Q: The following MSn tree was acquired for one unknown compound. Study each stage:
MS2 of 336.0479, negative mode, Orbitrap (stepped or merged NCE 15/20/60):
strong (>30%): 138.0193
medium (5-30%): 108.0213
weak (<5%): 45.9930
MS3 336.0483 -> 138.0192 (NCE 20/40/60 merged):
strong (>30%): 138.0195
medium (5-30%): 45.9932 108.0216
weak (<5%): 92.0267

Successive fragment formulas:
C12H15ClNO8- -(C6H11ClO5)-> C6H4NO3-
ADDUCT: [M+Cl]-
FORMULA: C12H15NO8
SMILES: O=[N+]([O-])c1ccccc1OC1OC(CO)C(O)C(O)C1O
